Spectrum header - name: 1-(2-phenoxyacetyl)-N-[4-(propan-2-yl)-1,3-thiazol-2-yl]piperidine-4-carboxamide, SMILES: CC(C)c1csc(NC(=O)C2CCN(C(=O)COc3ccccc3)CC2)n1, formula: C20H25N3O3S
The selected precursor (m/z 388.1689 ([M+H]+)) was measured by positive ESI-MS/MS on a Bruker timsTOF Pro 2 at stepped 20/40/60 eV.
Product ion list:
77.039|128, 79.055|58, 96.082|66, 107.050|197, 127.033|55, 128.041|122, 143.065|999, 145.061|60, 190.124|62, 218.118|160, 246.112|53, 388.170|996
Collision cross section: 184.2
